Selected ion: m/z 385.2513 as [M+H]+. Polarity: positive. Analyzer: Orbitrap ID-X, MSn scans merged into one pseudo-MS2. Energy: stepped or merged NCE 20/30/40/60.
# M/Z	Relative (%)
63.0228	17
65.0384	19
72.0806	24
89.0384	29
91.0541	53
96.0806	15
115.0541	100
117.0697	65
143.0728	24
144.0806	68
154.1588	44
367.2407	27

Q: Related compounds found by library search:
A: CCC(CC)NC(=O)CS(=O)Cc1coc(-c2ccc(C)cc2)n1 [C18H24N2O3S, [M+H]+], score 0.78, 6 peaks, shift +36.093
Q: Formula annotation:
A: C20H36N2O3S
Q: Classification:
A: Phenylbutylamines
Q: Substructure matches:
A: alcohol, tertiary amine, aniline nitrogen, sulfonamide, benzene ring
Q: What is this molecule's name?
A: Ibutilide
Q: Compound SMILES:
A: CCCCCCCN(CC)CCCC(O)c1ccc(NS(C)(=O)=O)cc1
